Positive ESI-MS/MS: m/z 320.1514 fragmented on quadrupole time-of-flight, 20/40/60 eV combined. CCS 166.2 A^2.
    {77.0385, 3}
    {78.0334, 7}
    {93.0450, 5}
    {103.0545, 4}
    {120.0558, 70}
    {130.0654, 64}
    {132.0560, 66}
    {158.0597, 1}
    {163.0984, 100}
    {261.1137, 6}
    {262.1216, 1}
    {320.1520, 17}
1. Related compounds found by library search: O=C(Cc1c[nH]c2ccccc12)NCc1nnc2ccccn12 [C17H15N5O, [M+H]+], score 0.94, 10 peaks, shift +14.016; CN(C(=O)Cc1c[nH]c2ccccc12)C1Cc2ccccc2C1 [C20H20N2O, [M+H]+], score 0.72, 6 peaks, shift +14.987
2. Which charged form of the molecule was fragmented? [M+H]+
3. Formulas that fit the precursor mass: C18H17N5O (+2.5 ppm), C14H25NO5S (-3.8 ppm), C12H22ClN5O3 (+9.4 ppm); 34 CHNOPSFCl formulas within 10 ppm
4. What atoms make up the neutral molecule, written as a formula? C18H17N5O
5. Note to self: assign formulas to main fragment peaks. 163.0984 C8H11N4+, 132.0560 C7H6N3+, 130.0654 C9H8N+, 120.0558 C6H6N3+
6. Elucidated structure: CN(Cc1nnc2ccccn12)C(=O)Cc1c[nH]c2ccccc12
7. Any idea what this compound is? 2-(1H-indol-3-yl)-N-methyl-N-({[1,2,4]triazolo[4,3-a]pyridin-3-yl}methyl)acetamide
